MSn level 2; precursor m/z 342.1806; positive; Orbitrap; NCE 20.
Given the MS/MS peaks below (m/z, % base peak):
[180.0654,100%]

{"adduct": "[M+H]+", "candidate_formulas": "C19H23N3O3 (-1.8 ppm), C11H25ClFN7O2 (-2.7 ppm), C12H23N9OS (-3.8 ppm), C13H29Cl2N5O (-4.7 ppm); 20 CHNOPSFCl formulas within 5 ppm", "formula": "C19H23N3O3", "smiles": "c1(OCC(=O)N2CCN(c3ccccc3)CC2)c(C)n(C)ccc1=O"}
